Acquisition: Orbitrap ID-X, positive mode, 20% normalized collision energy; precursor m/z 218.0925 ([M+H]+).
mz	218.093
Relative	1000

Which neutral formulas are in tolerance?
C11H11N3O2 (+0.4 ppm), C8H15ClF3N (+3.3 ppm), C6H14F3N3S (-3.8 ppm), C6H12ClN7 (+4.4 ppm), C8H12FN3O3 (-4.8 ppm)
Assigned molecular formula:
C11H11N3O2
State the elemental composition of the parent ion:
C11H12N3O2+
